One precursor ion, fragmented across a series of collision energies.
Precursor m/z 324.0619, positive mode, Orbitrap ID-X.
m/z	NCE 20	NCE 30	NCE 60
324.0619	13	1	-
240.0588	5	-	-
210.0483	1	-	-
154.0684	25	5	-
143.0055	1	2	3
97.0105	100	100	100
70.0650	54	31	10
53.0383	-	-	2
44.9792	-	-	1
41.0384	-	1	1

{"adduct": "[M+H]+", "fragments": "154.0684 C8H12NS+; 97.0105 C5H5S+; 70.0650 C4H8N+", "formula": "C16H15ClFNOS", "smiles": "O=C(Cc1c(F)cccc1Cl)N(Cc1ccsc1)C1CC1"}
